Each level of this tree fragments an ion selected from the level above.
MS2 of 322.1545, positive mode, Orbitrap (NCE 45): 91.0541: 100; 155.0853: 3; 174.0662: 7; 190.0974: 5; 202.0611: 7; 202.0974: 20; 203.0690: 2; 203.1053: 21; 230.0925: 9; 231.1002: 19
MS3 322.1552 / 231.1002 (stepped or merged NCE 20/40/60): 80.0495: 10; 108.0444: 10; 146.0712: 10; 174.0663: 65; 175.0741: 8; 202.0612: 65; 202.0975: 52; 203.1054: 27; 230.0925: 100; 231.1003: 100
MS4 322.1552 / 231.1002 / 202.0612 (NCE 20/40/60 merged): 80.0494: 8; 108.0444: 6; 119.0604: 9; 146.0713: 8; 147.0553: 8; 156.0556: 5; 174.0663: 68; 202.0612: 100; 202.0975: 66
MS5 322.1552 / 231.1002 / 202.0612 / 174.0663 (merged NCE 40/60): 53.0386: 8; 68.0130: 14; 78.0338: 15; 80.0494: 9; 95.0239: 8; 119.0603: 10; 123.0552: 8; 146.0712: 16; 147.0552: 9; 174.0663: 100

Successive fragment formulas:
C19H20N3O2+, minus C7H7 gives C12H13N3O2+, minus C2H5 gives C10H8N3O2+, minus CO gives C9H8N3O+
Ionization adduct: [M+H]+
What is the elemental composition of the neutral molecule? C19H19N3O2
Suggested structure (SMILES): CCn1ccnc(Nc2ccc(OCc3ccccc3)cc2)c1=O
